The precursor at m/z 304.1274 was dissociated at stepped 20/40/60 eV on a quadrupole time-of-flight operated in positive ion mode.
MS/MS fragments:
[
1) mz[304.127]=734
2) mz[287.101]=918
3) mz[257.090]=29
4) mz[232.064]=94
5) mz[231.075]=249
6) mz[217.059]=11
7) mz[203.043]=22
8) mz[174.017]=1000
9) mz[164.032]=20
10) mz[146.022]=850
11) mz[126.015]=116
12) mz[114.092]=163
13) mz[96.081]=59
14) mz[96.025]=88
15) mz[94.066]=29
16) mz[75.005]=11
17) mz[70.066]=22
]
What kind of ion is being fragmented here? [M+H]+. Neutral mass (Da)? 303.1195. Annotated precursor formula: C13H17F3N3O2+. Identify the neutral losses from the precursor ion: H3N (ammonia) to 287.101. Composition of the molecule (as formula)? C13H16F3N3O2. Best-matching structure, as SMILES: NCC1CN(C(=O)c2ccc(C(F)(F)F)nc2)CCCO1.
